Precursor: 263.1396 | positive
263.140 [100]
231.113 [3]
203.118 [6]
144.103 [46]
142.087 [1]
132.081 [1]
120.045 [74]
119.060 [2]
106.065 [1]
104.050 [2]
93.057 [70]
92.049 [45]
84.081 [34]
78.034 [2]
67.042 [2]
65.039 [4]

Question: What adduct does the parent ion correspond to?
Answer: [M+H]+
Question: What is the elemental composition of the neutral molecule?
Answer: C14H18N2O3
Question: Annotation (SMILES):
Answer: c1(CC(=O)N(C2CC2)C(C)C(=O)OC)cccnc1
Question: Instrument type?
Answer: Bruker timsTOF Pro 2
Question: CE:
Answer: stepped 20/40/60 eV
Question: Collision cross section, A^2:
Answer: 161.9
